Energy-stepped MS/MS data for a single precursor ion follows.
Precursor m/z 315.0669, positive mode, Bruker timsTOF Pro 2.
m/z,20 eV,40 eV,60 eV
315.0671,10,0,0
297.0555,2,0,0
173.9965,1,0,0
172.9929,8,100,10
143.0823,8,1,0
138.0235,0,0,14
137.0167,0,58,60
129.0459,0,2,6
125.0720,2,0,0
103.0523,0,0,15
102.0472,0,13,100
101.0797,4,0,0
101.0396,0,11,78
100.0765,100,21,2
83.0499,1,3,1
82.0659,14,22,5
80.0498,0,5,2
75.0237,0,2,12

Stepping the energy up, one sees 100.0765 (C5H10NO+) lose its lead to 102.0472 (C8H6+).
adduct: [M+H]+
fragments: 172.9929 C8H7Cl2+; 137.0167 C8H6Cl+; 102.0472 C8H6+; 101.0396 C8H5+; 100.0765 C5H10NO+; 82.0659 C5H8N+; 75.0237 C6H3+
formula: C14H16Cl2N2O2
smiles: C#CCC(CO)NC(=O)NC(C)c1cc(Cl)ccc1Cl
